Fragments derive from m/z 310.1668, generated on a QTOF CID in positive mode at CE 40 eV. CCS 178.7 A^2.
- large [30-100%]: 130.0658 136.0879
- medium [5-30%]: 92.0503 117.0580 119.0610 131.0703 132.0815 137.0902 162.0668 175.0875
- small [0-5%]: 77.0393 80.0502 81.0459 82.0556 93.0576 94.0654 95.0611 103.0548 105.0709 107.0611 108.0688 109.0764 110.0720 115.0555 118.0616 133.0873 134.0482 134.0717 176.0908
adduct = [M+H]+
neutral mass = 309.1590
formula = C17H19N5O
fragments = 175.0875 C10H11N2O+, 136.0879 C7H10N3+, 132.0815 C9H10N+, 130.0658 C9H8N+, 117.0580 C8H7N+
rdbe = 11
smiles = O=C(Nc1ccc(C2CC2)nn1)NC(c1ccncc1)C1CC1
